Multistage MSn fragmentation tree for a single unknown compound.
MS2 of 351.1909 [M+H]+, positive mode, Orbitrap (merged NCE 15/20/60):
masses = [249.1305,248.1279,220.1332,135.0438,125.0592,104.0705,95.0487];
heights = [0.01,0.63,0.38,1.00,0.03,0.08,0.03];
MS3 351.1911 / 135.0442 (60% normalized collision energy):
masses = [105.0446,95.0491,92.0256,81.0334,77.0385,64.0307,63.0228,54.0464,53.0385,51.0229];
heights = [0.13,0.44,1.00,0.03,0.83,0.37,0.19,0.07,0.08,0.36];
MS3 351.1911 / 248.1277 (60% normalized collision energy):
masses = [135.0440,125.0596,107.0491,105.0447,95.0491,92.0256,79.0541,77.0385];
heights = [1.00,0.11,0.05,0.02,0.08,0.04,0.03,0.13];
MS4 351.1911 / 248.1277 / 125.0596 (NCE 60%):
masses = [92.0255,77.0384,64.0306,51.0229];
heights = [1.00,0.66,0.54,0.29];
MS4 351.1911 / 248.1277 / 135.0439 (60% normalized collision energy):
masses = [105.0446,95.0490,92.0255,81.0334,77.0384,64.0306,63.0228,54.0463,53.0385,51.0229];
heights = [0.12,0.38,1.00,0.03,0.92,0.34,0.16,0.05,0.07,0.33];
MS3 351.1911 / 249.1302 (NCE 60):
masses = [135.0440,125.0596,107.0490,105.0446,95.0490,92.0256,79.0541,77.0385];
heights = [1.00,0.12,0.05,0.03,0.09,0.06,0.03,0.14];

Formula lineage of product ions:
C18H27N2O5+, minus C10H20N2O3 gives C8H7O2+
C18H27N2O5+, minus C4H9NO2 gives C14H18NO3+, minus C7H9NO gives C7H9O2+
C18H27N2O5+, minus C4H9NO2 gives C14H18NO3+, minus C6H11NO gives C8H7O2+
Best-fit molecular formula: C18H26N2O5
Identify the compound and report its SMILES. COC(=O)CCNC(=O)C(CC(C)C)NC(=O)c1ccc(OC)cc1
